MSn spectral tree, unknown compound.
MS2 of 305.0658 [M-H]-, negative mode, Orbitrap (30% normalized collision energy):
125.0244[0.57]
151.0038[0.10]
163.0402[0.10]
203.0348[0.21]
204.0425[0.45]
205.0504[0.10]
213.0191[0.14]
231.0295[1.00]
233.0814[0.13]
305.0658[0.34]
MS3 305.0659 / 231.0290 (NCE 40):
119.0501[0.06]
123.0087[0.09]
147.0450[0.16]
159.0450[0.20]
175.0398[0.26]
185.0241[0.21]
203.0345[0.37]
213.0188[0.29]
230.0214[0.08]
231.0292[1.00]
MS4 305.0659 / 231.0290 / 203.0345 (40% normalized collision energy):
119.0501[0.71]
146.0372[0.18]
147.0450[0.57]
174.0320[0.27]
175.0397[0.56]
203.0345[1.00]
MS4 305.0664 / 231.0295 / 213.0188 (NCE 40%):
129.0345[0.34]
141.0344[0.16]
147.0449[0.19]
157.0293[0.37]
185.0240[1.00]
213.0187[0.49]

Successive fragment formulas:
C15H13O7-, minus C3H6O2 gives C12H7O5-, minus CO gives C11H7O4-
C15H13O7-, minus C3H6O2 gives C12H7O5-, minus H2O gives C12H5O4-
Question: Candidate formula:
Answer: C15H14O7
Question: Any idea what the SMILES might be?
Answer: CCOC(=O)c1ccc(CC(=O)c2ccc(O)c(O)c2O)o1
